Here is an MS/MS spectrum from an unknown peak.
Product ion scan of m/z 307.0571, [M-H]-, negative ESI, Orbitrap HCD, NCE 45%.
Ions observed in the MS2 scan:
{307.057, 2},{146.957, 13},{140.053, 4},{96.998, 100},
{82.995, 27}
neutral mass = 308.0653
precursor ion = C14H15N2O2S2-
formula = C14H16N2O2S2
smiles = CCCN=C(NS(=O)(=O)c1cccs1)c1ccccc1
